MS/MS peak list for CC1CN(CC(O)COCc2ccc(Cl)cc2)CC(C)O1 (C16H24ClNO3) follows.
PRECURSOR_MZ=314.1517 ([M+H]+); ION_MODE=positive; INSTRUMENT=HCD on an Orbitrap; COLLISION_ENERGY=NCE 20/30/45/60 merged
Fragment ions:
over 30% at m/z 125.015 314.152.
5 to 30% at m/z 128.107 188.128.
up to 5% at m/z 89.039.
